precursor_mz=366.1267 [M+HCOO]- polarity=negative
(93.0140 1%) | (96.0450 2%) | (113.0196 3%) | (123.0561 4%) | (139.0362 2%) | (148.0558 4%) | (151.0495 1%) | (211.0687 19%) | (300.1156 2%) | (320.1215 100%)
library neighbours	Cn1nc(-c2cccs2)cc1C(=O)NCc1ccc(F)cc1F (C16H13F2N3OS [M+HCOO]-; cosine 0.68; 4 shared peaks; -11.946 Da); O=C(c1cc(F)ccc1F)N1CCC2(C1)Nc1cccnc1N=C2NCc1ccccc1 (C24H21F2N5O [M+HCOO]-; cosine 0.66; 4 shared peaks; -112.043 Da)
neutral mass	321.1289
formula	C16H17F2N3O2
precursor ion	C17H18F2N3O4-
smiles	Cc1noc(C)c1CNC(=O)N1CCc2c(F)ccc(F)c2C1
instrument	Bruker timsTOF Pro 2
collision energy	stepped 20/40/60 eV
ccs	184.2
